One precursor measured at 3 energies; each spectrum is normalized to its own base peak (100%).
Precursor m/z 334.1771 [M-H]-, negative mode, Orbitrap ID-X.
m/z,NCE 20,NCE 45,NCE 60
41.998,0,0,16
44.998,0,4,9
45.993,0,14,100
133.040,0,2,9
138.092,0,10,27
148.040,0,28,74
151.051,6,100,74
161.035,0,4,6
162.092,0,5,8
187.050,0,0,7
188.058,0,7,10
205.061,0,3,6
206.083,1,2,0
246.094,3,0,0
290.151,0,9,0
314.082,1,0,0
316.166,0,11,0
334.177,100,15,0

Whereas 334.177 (C17H24N3O4-) is the most intense fragment under gentle conditions, 45.993 (NO2-) prevails under harsh ones.
Formula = C17H25N3O4
Smiles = Cc1c(NC(=O)C(C)N2CCCC(C(C)O)C2)cccc1[N+](=O)[O-]
